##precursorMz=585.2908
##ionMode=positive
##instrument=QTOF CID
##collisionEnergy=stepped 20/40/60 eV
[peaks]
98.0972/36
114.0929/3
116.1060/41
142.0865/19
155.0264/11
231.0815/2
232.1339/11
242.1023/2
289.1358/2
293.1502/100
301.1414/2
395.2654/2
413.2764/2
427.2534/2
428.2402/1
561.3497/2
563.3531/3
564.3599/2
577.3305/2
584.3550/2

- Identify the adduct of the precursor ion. [2M+H]+
- State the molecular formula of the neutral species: C15H20N2O4
- Assign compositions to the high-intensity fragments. 293.1502 C15H21N2O4+, 116.1060 C6H14NO+, 98.0972 C6H12N+
- Rings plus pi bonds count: 7
- Contained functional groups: carboxylic acid, alcohol, urea, benzene ring, piperidine
- Identify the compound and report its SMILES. CC1C(O)CCCN1C(=O)NCc1cccc(C(=O)O)c1
